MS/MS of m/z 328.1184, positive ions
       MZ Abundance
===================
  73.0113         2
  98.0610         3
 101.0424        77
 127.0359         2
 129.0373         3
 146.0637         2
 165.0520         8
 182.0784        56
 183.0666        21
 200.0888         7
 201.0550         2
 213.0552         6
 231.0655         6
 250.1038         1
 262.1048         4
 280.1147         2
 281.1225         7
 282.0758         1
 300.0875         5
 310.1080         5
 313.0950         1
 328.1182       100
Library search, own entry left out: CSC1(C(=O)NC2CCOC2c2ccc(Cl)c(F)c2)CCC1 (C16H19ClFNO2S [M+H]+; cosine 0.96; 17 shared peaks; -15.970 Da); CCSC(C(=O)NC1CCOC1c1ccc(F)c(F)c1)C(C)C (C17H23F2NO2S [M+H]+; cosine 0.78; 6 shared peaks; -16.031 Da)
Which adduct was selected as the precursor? [M+H]+
MONOISOTOPIC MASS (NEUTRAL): 327.1105
What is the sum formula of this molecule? C16H19F2NO2S
Determine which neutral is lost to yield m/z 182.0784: C6H10O2S
Which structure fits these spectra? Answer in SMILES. CSC1(C(=O)NC2CCOC2c2ccc(F)c(F)c2)CCC1
Name: rac-N-[(2R,3S)-2-(3,4-difluorophenyl)oxolan-3-yl]-1-(methylsulfanyl)cyclobutane-1-carboxamide
MS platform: Bruker timsTOF Pro 2
Energy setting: 20 eV
Collision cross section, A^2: 173.6
